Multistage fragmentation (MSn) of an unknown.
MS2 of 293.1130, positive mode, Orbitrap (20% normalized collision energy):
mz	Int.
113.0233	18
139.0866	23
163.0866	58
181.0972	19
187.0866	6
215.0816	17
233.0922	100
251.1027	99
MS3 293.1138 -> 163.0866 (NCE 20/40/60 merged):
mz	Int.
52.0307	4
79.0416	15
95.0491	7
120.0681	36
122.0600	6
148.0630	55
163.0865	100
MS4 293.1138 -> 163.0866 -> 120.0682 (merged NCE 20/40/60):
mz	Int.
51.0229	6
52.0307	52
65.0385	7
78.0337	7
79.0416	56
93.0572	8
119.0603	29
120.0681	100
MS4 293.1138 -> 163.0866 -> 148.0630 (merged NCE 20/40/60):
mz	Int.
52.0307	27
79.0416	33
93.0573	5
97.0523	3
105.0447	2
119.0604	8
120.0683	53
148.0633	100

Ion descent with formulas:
C14H17N2O5+ -(C5H6O4)-> C9H11N2O+ -(C2H3O)-> C7H8N2+
C14H17N2O5+ -(C5H6O4)-> C9H11N2O+ -(CH3)-> C8H8N2O+
{"adduct": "[M+H]+", "formula": "C14H16N2O5", "smiles": "O=C(C)Nc1ccc(OC)cc1NC(=O)C1CC1C(=O)O"}
